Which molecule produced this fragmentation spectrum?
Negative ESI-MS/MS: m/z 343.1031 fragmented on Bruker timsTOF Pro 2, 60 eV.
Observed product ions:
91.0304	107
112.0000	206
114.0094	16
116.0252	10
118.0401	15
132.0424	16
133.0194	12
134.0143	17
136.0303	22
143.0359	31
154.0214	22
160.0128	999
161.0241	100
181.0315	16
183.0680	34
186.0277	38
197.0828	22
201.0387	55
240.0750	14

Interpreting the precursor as [M-H]- gives M = 343.1031 + 1.0073, i.e. 344.1104 Da.
Taking C14H15F3N4O3 from the 81 candidates at 10 ppm (+2.2 ppm error, RDBE 8).
Top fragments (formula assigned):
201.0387 C7H4F3N4-, loss of C7H10O3
186.0277 C7H3F3N3-, loss of C7H11NO3
183.0680 C10H7N4-, loss of C4H7F3O3
143.0359 C7H3N4-, loss of C7H11F3O3
Which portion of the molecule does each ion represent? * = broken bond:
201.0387 *N(*)c1nccn2nc(C(F)(F)F)cc12
186.0277 *c1nccn2nc(C(F)(F)F)cc12
ID: COCC1(C(=O)O)CCN(c2nccn3nc(C(F)(F)F)cc23)C1  FORMULA: C14H15F3N4O3
